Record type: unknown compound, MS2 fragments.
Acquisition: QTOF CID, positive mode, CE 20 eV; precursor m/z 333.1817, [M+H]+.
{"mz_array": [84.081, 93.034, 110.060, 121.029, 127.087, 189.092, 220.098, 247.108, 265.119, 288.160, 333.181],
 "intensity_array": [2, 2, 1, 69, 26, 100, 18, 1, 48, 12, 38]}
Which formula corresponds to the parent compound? C18H24N2O4
Please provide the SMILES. CC(C)=CCOc1cccc(C(=O)N2CCCC(O)(C(N)=O)C2)c1
